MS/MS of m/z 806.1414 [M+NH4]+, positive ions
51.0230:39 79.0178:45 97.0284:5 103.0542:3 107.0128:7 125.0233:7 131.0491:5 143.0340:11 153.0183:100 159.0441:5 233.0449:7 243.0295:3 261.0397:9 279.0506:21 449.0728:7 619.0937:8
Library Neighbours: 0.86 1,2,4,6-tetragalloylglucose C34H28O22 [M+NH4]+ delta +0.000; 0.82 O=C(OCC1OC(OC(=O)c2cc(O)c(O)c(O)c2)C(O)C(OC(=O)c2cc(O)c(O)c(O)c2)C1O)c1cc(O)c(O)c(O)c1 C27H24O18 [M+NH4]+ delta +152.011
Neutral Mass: 788.1072
Formula: C34H28O22
Class: Tannins
Np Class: Shikimates and Phenylpropanoids; Phenolic acids (C6-C1); Gallotannins
Smiles: O=C(OCC1OC(OC(=O)c2cc(O)c(O)c(O)c2)C(O)C(OC(=O)c2cc(O)c(O)c(O)c2)C1OC(=O)c1cc(O)c(O)c(O)c1)c1cc(O)c(O)c(O)c1
Name: 1,3,4,6-Tetragalloylglucose
Main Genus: Euphorbia
Instrument: Orbitrap ID-X, MSn scans merged into one pseudo-MS2
Collision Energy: NCE 15/20/40/60 merged
